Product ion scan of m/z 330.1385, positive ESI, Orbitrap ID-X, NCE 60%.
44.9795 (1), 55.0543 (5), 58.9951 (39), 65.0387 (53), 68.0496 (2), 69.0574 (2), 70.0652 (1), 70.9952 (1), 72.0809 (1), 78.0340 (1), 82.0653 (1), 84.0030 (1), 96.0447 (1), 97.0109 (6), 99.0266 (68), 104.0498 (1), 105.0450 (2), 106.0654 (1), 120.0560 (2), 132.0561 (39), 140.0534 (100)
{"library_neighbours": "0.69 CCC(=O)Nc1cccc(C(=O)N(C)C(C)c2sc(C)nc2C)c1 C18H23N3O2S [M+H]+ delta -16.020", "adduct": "[M+H]+", "neutral_mass": "329.1310", "candidate_formulas": "C16H19N5OS (+0.6 ppm), C13H20FN5O2S (-2.9 ppm), C11H23NO10 (-3.0 ppm), C11H14F3N9 (-3.7 ppm), C15H23NO5S (+4.6 ppm); 23 CHNOPSFCl formulas within 5 ppm", "formula": "C16H19N5OS", "smiles": "Cc1nc(C)c(C(C)N(C)C(=O)Cn2ncc3cccnc32)s1"}
